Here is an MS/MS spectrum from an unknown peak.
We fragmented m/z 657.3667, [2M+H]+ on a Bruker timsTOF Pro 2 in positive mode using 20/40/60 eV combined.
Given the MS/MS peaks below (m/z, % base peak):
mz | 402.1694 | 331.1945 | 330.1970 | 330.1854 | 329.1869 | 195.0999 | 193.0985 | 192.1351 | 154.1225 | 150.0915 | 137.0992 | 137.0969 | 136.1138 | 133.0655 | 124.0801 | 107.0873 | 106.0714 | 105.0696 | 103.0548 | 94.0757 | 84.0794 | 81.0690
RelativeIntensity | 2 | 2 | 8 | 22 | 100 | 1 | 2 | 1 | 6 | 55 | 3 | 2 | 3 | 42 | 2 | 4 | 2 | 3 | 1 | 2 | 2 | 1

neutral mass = 328.1787
precursor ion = C38H49N4O6+
fragments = 150.0915 C9H12NO+; 133.0655 C9H9O+; 107.0873 C8H11+
formula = C19H24N2O3
rdbe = 9
groups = urea, benzene ring
smiles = O=C(NC1COc2ccccc2C1)NC1C2CCOC2C12CCC2
